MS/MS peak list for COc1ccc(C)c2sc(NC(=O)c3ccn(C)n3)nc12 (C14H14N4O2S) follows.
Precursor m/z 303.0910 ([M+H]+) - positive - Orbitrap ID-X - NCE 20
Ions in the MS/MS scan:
strong (>30%): 303.0909 [C14H15N4O2S+]
medium (5-30%): 109.0391 [C5H5N2O+] 127.0496
weak (<5%): 285.0804 [C14H13N4OS+]
